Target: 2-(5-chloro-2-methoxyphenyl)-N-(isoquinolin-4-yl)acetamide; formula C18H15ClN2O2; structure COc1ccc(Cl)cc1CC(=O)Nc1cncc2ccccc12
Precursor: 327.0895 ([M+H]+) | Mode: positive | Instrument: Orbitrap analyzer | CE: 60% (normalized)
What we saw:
91.0539 5 C7H7+
117.0569 4 C8H7N+
118.0648 30 C8H8N+
125.0149 15 C7H6Cl+
127.0305 4 C7H8Cl+
128.0492 3 C9H6N+
143.0256 2 C7H8ClO+
144.0680 7 C9H8N2+
145.0757 100 C9H9N2+
146.0597 35 C9H8NO+
153.0213 2
155.0256 10 C8H8ClO+
171.0551 64 C10H7N2O+
